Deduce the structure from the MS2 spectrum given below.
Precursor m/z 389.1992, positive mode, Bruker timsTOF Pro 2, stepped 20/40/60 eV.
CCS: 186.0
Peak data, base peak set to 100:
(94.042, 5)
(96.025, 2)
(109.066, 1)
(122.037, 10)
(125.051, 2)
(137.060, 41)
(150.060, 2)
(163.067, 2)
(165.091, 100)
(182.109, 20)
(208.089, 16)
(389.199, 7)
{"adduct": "[M+H]+", "neutral_mass": "388.1911", "precursor_ion": "C20H26FN4O3+", "fragments": "182.109 C9H13FN3+, 165.091 C10H13O2+, 137.060 C8H9O2+", "formula": "C20H25FN4O3", "groups": "methoxy, urea, benzene ring, pyridine, pyrrolidine, aryl fluoride", "smiles": "CCOc1cc(CNC(=O)NC2CCN(c3ncccc3F)C2)ccc1OC"}
